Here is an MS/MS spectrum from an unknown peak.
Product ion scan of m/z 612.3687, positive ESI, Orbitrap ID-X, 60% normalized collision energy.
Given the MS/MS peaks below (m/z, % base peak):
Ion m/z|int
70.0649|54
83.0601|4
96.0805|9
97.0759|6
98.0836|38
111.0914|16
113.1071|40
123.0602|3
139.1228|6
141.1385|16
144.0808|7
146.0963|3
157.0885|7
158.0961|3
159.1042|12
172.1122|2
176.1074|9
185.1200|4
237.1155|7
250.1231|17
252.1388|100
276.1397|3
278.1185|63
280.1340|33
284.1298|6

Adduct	[M+H]+
Formula	C37H46FN5O2
Smiles	Cc1c(C)n(CCCN2CCN(C)CC2)c2ccc(Oc3cccc(C(=O)N4CCN(CCc5ccc(F)cc5)CC4)c3)cc12
